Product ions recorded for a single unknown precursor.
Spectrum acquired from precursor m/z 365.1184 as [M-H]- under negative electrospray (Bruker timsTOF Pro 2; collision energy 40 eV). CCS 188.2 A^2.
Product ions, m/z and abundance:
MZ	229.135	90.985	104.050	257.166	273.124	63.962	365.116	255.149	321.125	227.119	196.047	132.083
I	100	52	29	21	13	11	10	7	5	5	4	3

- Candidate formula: C17H22N2O5S
- Predicted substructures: carboxylic acid; amide; aniline nitrogen; sulfonamide; benzene ring
- Structure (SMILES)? O=C(NC1(C(=O)O)CCCCC1)c1cccc(N2CCCS2(=O)=O)c1
- Substance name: 1-[3-(1,1-dioxo-1lambda6,2-thiazolidin-2-yl)benzamido]cyclohexane-1-carboxylic acid
